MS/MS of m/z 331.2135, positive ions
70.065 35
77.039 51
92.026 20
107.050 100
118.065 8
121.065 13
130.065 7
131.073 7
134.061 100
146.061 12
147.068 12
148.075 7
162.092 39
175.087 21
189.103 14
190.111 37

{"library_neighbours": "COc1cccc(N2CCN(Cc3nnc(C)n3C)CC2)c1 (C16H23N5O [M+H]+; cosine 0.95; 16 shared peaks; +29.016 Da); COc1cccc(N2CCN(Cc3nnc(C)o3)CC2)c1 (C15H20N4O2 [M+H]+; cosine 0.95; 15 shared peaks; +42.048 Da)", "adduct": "[M+H]+", "formula": "C18H26N4O2", "precursor_ion": "C18H27N4O2+", "smiles": "COc1cccc(N2CCN(Cc3noc(CC(C)C)n3)CC2)c1", "instrument": "Bruker timsTOF Pro 2", "collision_energy": "60 eV", "ccs": "187.7"}
